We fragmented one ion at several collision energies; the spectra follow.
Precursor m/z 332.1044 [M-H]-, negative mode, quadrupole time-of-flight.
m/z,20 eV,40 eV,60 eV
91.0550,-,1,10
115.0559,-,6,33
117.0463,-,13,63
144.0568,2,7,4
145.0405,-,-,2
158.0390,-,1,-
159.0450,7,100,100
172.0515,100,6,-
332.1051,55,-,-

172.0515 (C9H6N3O-) rules the low-energy spectrum, and 159.0450 (C10H7O2-) rules the high-energy one.
Fragments	172.0515 C9H6N3O-, 159.0450 C10H7O2-, 117.0463 C7H5N2-, 115.0559 C9H7-
Formula	C19H15N3O3
Smiles	Cc1ccc2oc(C(=O)NCc3nc4ccccc4[nH]3)cc(=O)c2c1
